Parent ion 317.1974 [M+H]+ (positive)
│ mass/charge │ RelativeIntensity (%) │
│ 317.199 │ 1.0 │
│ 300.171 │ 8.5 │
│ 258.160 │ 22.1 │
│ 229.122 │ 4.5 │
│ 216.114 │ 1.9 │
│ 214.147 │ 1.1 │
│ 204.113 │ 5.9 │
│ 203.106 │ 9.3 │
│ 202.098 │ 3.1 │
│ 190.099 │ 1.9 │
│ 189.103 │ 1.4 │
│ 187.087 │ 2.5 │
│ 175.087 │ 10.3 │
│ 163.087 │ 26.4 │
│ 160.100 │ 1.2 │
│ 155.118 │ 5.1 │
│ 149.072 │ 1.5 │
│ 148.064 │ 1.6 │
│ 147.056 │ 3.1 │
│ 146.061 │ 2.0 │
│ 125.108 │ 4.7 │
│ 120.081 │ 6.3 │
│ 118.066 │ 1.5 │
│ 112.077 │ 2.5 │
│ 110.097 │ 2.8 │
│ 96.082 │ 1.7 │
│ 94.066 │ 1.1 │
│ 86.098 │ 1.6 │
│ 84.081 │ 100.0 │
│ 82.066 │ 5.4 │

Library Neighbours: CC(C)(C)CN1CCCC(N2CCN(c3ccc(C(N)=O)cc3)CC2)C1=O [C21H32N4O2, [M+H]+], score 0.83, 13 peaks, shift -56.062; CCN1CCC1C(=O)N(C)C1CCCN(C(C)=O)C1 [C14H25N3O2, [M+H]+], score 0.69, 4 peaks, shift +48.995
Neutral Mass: 316.1899
Candidate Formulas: C17H24N4O2 (+0.6 ppm), C17H32OS2 (+2.1 ppm), C12H27F3N4S (-2.3 ppm); 19 CHNOPSFCl formulas within 10 ppm
Formula: C17H24N4O2
Fragments: 300.171 C17H22N3O2+, 258.160 C15H20N3O+, 175.087 C10H11N2O+, 163.087 C9H11N2O+, 84.081 C5H10N+
Neutral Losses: H3N (ammonia) to 300.171
Smiles: C1CN(c2ccc(C(N)=O)cc2)CCN1C1CCCN(C)C1=O
Instrument: Bruker timsTOF Pro 2
Collision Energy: 40 eV
Ccs: 182.3
